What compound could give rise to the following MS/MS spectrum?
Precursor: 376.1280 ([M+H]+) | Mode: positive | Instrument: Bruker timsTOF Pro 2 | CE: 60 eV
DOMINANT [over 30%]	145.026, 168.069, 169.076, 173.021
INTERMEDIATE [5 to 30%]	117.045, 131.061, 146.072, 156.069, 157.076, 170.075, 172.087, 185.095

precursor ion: C19H17F3N3O2+
formula: C19H16F3N3O2
rdbe: 12
groups: amide, benzene ring, imidazole, trifluoromethyl
name: N-[2-(oxolan-2-yl)-1H-1,3-benzodiazol-5-yl]-2-(trifluoromethyl)benzamide
smiles: O=C(Nc1ccc2[nH]c(C3CCCO3)nc2c1)c1ccccc1C(F)(F)F
